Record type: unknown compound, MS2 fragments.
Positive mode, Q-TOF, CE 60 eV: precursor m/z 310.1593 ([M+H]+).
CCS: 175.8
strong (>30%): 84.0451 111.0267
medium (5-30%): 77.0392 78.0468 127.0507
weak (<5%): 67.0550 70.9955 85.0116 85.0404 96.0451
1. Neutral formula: C15H23N3O2S
2. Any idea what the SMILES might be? Cc1ccc(CNC(=O)NC2CC(=O)N(C(C)(C)C)C2)s1
